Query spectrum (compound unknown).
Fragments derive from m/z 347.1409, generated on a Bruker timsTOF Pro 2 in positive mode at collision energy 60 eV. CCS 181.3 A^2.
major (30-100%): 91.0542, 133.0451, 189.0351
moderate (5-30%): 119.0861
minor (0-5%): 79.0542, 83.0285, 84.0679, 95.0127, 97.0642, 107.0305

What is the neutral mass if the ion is [M+H]+? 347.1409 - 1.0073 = 346.1336 Da.
formula_candidates=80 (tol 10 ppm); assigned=C18H19FN2O4; error=+2.1 ppm; rdbe=10
Product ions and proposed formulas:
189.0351 C11H6FO2+, loss of C7H14N2O2
133.0451 C9H6F+, loss of C9H14N2O4
These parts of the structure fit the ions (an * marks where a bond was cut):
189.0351 *C(=O)c1ccc(-c2ccccc2F)o1
Hit: 4-({[5-(2-fluorophenyl)furan-2-yl]formamido}methyl)oxane-4-carboxamide, C18H19FN2O4, NC(=O)C1(CNC(=O)c2ccc(-c3ccccc3F)o2)CCOCC1
